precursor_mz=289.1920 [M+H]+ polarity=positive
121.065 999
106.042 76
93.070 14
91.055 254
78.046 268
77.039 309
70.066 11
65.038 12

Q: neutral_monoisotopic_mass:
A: 288.1838
Q: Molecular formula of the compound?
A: C17H24N2O2
Q: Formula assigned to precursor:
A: C17H25N2O2+
Q: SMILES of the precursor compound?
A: c1(CN(C(=O)CC2(N)CCC2)C2CC2)ccc(OC)cc1
Q: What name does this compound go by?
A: 2-(1-aminocyclobutyl)-N-cyclopropyl-N-[(4-methoxyphenyl)methyl]acetamide
Q: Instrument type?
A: Bruker timsTOF Pro 2
Q: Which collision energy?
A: 60 eV
Q: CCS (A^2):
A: 173.4
